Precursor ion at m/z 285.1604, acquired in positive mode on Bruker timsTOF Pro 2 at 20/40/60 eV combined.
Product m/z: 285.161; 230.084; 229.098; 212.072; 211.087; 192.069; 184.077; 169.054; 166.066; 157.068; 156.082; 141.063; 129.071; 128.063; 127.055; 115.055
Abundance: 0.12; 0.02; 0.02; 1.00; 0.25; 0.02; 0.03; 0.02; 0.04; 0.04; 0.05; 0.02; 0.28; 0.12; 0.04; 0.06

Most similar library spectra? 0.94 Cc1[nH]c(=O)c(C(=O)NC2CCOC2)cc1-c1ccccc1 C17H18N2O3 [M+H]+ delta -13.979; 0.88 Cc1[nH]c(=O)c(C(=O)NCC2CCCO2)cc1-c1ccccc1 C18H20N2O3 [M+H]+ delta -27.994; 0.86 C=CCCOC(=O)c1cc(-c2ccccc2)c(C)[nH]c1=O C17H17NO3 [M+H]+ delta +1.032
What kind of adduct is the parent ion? [M+H]+
Determine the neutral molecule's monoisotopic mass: 284.1525
What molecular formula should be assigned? C17H20N2O2
Key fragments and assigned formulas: 212.072 C13H10NO2+; 211.087 C13H11N2O+; 184.077 C12H10NO+; 166.066 C12H8N+; 156.082 C11H10N+
Assign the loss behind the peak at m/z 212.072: C4H11N
Anyone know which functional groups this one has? amide, benzene ring, pyridine
Annotated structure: CCC(C)NC(=O)c1cc(-c2ccccc2)c(C)[nH]c1=O
